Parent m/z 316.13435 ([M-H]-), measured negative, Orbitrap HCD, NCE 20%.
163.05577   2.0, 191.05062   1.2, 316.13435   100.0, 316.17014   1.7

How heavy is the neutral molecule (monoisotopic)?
317.1427
Composition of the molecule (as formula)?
C18H20FNO3
Count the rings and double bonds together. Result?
9
Predicted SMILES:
CC(=O)C1=C(O)C(=O)N(C2CCCCC2)C1c1ccc(F)cc1
